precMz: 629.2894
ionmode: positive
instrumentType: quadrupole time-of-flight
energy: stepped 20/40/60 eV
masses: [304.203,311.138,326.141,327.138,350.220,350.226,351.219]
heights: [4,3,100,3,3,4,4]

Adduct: [2M+Na]+
Molecular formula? C12H19F2N5O2
